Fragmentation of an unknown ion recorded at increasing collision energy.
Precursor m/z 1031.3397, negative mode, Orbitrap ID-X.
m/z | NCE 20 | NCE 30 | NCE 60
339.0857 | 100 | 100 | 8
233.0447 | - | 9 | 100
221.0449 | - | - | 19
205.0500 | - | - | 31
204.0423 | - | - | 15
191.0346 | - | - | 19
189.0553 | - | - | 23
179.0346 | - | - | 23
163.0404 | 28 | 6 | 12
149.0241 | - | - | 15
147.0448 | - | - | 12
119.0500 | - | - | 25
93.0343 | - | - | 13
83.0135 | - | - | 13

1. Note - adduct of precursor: [M-H]-
2. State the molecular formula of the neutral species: C49H60O24
3. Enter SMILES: CC(=O)OC1C(OC2C(C)OC(Oc3cc(O)c(C4OCC(O)C(O)C4OC4OC(C)C(O)C(O)C4O)c(O)c3C(=O)CCc3ccc(O)cc3)C(OC(=O)C=Cc3ccc(O)cc3)C2O)OC(C)C(O)C1O
